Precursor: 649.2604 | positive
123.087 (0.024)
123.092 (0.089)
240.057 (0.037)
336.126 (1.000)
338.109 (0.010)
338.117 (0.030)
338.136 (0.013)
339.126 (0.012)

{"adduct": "[2M+Na]+", "neutral_mass": "313.1361", "formula": "C16H19N5S", "fragments": "336.126 C16H19N5NaS+; 240.057 C11H11N3NaS+; 123.092 C7H11N2+", "smiles": "Cc1cc(C)n(CCSc2nnc(-c3ccccc3)n2C)n1", "instrument": "Bruker timsTOF Pro 2", "collision_energy": "60 eV", "ccs": "246.5"}
